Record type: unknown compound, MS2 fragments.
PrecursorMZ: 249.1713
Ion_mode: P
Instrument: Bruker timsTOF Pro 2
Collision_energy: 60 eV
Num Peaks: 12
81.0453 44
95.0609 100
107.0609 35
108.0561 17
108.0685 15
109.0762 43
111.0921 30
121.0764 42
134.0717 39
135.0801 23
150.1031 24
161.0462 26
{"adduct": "[M+H]+", "formula": "C13H20N4O", "smiles": "C(C)CCc1nc(Cn2ccnc2C(C)C)no1", "name": "5-butyl-3-{[2-(propan-2-yl)-1H-imidazol-1-yl]methyl}-1,2,4-oxadiazole"}
